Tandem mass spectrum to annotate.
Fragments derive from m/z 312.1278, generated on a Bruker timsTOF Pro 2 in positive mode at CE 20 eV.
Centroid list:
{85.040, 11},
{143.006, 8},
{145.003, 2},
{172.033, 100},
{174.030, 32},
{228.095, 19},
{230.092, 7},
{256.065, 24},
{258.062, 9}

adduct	[M+H]+
formula	C15H19ClFN3O
groups	tertiary amine; benzene ring; aryl fluoride; aryl chloride
smiles	Cc1nnc(CN(Cc2cc(F)ccc2Cl)C(C)(C)C)o1
